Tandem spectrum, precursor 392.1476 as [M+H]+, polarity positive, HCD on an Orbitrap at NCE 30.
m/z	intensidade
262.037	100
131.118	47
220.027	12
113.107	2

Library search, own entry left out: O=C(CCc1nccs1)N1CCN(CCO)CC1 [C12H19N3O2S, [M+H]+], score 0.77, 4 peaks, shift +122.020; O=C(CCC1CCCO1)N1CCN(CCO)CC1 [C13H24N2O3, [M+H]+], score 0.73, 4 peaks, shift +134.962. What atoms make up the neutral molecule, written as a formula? C18H22ClN5O3. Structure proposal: CC(=O)Nc1c(C(=O)N2CCN(CCO)CC2)cnn1-c1ccccc1Cl.
